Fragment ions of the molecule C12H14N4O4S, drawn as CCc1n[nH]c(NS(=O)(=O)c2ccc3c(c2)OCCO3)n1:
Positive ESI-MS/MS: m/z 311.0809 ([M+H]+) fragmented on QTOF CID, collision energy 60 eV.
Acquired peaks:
M/Z, rel. int.
77.039, 11
79.018, 14
80.026, 14
107.013, 100
111.067, 35
112.075, 11
121.028, 3
135.044, 20
136.052, 10
151.039, 3
Collision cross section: 171.8
